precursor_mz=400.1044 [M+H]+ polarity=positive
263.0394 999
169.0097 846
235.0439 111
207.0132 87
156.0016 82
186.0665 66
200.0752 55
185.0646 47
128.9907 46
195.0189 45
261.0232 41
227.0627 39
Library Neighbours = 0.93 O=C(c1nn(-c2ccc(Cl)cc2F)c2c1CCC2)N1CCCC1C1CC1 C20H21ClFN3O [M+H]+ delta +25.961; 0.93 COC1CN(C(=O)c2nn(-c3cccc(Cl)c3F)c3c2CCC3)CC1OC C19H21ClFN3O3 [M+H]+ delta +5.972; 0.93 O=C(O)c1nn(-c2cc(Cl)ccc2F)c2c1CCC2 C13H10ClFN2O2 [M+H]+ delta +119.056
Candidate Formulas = C18H17ClF3N3O2 (+2.5 ppm), C14H15F6N5S (+4.7 ppm), C23H17ClF3N (-7.6 ppm); 176 CHNOPSFCl formulas within 10 ppm
Formula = C18H17ClF3N3O2
Fragments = 227.0627 C10H9F2N2O2+, 186.0665 C10H8N3O+
Rdbe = 10
Smiles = O=C(c1nn(-c2cc(Cl)ccc2F)c2c1CCC2)N1CC(O)CC(F)(F)C1
Instrument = Bruker timsTOF Pro 2
Collision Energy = 60 eV
Ccs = 188.3
